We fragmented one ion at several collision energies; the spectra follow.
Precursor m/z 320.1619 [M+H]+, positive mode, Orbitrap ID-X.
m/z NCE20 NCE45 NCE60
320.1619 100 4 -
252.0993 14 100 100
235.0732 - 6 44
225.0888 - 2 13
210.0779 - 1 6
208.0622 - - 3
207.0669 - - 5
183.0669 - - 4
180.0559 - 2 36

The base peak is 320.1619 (C17H18N7+) when the collision energy is low and 252.0993 (C12H10N7+) when it is high.
Which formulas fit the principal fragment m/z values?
252.0993 C12H10N7+, 235.0732 C12H7N6+
Assigned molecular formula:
C17H17N7
Based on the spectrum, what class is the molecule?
Pyrazolylpyridines
Propose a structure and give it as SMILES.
c1(-c2nn(C3CCCC3)c3ncnc(N)c23)cnc2[nH]ccc2c1
